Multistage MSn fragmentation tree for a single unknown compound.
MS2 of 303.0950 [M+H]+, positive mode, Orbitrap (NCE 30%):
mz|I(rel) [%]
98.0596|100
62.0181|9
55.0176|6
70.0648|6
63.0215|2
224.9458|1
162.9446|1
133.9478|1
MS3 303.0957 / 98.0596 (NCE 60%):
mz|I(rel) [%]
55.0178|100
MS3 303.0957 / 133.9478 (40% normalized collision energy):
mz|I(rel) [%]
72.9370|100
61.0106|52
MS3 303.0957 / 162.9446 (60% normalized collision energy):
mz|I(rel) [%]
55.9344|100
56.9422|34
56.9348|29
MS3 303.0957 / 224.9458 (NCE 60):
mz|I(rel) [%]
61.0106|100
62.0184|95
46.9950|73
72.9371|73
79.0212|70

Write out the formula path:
C13H14F3N2O3+, minus C8H6F3NO2 gives C5H8NO+
Question: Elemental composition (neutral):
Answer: C13H13F3N2O3
Question: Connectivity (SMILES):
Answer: C1(=O)CCCC(C(=O)Nc2ccc(OC(F)F)c(F)c2)N1
